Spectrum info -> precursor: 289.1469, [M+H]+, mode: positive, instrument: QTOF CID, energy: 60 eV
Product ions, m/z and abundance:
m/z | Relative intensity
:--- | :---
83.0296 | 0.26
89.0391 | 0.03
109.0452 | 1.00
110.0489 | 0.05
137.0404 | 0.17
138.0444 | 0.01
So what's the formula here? C15H17FN4O
Structure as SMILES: Cc1cc(F)ccc1C(=O)NCc1nnc(C)n1C1CC1
